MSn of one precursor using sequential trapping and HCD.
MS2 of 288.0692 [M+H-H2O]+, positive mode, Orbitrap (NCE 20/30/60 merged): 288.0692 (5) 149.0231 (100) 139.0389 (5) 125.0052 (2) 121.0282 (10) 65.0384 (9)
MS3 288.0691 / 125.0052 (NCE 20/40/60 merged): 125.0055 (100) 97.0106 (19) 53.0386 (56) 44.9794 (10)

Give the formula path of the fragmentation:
C15H14NO3S+, minus C9H9NO2 gives C6H5OS+
Which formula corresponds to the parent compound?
C15H15NO4S
Elucidated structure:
c1(C(=O)NCC(O)c2sccc2C)ccc2c(c1)OCO2
